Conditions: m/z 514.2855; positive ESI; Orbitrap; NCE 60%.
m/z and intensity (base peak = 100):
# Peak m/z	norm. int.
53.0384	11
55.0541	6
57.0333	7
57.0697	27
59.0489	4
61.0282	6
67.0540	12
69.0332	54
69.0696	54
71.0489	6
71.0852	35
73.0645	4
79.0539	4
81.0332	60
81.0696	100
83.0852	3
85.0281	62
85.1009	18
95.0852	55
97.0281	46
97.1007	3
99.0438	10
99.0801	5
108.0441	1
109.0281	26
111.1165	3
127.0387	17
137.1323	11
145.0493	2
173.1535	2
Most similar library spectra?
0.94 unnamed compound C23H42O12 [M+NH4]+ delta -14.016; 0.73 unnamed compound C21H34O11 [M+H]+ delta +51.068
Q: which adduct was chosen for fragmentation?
[M+NH4]+
What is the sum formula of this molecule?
C22H40O12
Likely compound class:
Saccharolipids
Structural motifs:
ester, alcohol, glycoside
Give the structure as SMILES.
CC(C)CCCCCCC(=O)OCC1OC(OC2OC(CO)C(O)C(O)C2O)C(O)C(O)C1O
